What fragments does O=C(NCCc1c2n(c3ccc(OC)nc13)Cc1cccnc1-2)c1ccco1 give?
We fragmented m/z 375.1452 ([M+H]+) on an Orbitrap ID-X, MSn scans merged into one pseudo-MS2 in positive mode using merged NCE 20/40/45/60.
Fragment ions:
strong, over 30%	264.1137	249.0900	248.0822	220.0873
medium, 5 to 30%	375.1454	193.0763	231.0796	168.0684	219.0796	192.0685	230.0717	205.0764
